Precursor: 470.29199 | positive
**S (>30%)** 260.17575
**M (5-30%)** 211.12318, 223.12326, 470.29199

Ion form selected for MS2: [M+H]+
What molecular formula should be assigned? C29H35N5O
Determine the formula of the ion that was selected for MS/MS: C29H36N5O+
Class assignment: Piperidines / Benzylpiperidines
Structure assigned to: N-(1-BENZYLPIPERIDIN-4-YL)-2-{4-[1-(4-METHYLPHENYL)-1H-PYRAZOL-4-YL]-1,2,3,6-TETRAHYDROPYRIDIN-1-YL}ACETAMIDE
Canonical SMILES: Cc1ccc(-n2cc(C3=CCN(CC(=O)NC4CCN(Cc5ccccc5)CC4)CC3)cn2)cc1
Which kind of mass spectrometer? Orbitrap ID-X
Collision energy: NCE 20%
